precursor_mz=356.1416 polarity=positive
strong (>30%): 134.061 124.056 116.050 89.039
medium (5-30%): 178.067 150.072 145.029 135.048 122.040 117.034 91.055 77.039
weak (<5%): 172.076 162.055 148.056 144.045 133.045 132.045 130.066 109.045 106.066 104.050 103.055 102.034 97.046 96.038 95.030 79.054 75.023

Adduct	[M+H]+
Neutral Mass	355.1332
Formula	C19H18FN3O3
Smiles	O=C1C(NC(=O)Cc2ccccc2C(N)=O)CCN1c1ccccc1F
Instrument	Bruker timsTOF Pro 2
Collision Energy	60 eV
Ccs	181.9
